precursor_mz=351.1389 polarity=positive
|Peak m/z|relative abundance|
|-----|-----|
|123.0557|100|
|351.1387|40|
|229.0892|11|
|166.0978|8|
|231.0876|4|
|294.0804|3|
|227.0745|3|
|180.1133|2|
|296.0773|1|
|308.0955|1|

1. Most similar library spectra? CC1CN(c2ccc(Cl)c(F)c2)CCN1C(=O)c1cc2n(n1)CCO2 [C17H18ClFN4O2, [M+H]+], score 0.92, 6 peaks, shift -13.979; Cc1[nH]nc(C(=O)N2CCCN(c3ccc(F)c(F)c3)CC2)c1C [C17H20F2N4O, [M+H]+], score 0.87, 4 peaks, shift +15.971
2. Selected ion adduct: [M+H]+
3. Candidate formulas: C17H20ClFN4O (+1.9 ppm), C19H20F2O4 (-3.8 ppm), C13H26F3O3PS (+6.8 ppm); 80 CHNOPSFCl formulas within 10 ppm
4. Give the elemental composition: C17H20ClFN4O
5. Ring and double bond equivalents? 9
6. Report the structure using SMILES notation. [nH]1nc(C(=O)N2CCN(c3ccc(Cl)c(F)c3)CC2C)c(C)c1C
7. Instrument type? Bruker timsTOF Pro 2
8. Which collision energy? 20 eV
9. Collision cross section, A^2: 185.8
